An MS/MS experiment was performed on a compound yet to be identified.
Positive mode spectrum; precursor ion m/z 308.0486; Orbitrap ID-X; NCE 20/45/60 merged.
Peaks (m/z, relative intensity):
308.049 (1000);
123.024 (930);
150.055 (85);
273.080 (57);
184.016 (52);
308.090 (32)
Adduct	[M+H]+
Neutral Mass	307.0411
Precursor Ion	C15H12ClFNO3+
Fragments	273.080 C15H12FNO3+; 184.016 C8H7ClNO2+; 150.055 C8H8NO2+; 123.024 C7H4FO+
Neutral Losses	Cl (a chlorine radical) to 273.080
Formula	C15H11ClFNO3
Rdbe	10
Groups	amide; benzene ring; aryl fluoride; aryl chloride
Smiles	O=C(Nc1cc2c(cc1Cl)OCCO2)c1ccccc1F
